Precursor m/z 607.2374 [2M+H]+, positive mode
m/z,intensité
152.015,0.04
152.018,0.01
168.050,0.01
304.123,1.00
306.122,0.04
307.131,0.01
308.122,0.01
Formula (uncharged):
C14H17N5OS
Enter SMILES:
CCc1nnc2n1CCN(C(=O)c1csc(C3CC3)n1)C2
Instrument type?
Bruker timsTOF Pro 2
Energy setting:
40 eV
Collision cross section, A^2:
250.9
